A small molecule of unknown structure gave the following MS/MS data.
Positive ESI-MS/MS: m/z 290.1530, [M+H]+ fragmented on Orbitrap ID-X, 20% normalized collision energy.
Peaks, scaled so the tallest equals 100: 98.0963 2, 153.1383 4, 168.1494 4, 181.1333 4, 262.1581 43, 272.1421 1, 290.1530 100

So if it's [M+H]+, the molecule itself is 290.1530 - 1.0073 = 289.1457 Da.
Even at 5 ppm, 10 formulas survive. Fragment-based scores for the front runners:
C12H23N3O3S -1.0 ppm, 100%
C10H17F2N7O -1.9 ppm, 100%
C12H20F5NO -2.7 ppm, 77%
C20H19NO -3.3 ppm, 77%
C12H21ClFN5 -4.2 ppm, 17%
Explained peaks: C12H23N3O3S ties C10H17F2N7O. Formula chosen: C12H23N3O3S (-1.0 ppm, RDBE 3).
What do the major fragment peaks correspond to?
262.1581 C11H24N3O2S+, loss of carbon monoxide (CO)
181.1333 C10H17N2O+, loss of C2H7NO2S
168.1494 C9H18N3+, loss of C3H6O3S
153.1383 C9H17N2+, loss of C3H7NO3S
Pretty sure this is CCS(=O)(=O)NCCN1CC(=O)NC2CCCCC21 - formula checks out as C12H23N3O3S.
